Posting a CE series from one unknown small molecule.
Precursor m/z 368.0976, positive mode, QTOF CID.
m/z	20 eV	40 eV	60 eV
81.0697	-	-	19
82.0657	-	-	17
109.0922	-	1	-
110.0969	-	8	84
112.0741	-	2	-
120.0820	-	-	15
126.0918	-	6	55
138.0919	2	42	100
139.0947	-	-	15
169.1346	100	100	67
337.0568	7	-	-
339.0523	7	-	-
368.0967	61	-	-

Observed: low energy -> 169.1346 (C9H17N2O+) base peak; high energy -> 138.0919 (C8H12NO+) base peak.
Ion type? [M+H]+. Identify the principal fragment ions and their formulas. 169.1346 C9H17N2O+; 138.0919 C8H12NO+; 126.0918 C7H12NO+; 120.0820 C8H10N+; 110.0969 C7H12N+; 82.0657 C5H8N+; 81.0697 C6H9+. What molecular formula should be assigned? C16H22BrN3O2. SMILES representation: CNC(=O)C1CCN(C(C)C(=O)Nc2cccc(Br)c2)CC1.
